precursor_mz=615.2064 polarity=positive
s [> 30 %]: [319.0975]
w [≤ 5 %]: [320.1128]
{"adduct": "[2M+Na]+", "formula": "C16H13FN4O", "instrument": "Bruker timsTOF Pro 2", "collision_energy": "20/40 eV combined", "ccs": "282.0"}
